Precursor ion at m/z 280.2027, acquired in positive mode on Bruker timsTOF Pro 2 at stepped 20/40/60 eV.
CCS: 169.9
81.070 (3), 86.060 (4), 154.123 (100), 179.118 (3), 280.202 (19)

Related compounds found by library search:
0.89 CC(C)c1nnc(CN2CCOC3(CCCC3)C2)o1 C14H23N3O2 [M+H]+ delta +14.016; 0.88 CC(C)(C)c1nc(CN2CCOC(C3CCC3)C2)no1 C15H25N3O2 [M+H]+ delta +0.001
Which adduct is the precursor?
[M+H]+
Composition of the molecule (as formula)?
C15H25N3O2
Groups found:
tertiary amine, morpholine
Translate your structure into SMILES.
CC(C)(C)c1nc(CN2CCOC3CCCCC32)no1
